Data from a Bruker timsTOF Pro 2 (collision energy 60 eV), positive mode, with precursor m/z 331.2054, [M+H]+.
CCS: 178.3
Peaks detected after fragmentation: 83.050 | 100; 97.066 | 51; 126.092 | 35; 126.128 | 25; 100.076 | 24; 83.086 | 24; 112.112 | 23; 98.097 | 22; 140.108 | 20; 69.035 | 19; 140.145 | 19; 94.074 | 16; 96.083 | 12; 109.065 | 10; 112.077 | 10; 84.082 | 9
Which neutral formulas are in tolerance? C16H30N2O3S (+1.2 ppm), C19H26F4 (+3.2 ppm), C13H28F2N2O5 (+4.5 ppm), C9H27FN8O2S (+5.9 ppm), C14H29F3N2OS (+8.6 ppm); 22 CHNOPSFCl formulas within 10 ppm
Deduce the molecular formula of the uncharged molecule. C16H30N2O3S
Which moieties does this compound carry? sulfone; urea
Deduced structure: CC1(C)CCN(C(=O)NCCS(=O)(=O)C2CC2)CC(C)(C)C1
